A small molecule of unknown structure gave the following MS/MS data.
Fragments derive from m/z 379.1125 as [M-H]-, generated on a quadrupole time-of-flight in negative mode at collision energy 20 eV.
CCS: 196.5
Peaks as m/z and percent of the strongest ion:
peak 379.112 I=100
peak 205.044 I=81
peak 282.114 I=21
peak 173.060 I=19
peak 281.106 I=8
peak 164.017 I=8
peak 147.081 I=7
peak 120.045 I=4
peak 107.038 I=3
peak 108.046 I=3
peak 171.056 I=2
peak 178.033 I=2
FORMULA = C21H20N2O3S
SMILES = O=C(CC1CCOc2ccccc21)Nc1cccc(OCc2cscn2)c1
NAME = 2-(3,4-dihydro-2H-1-benzopyran-4-yl)-N-{3-[(1,3-thiazol-4-yl)methoxy]phenyl}acetamide
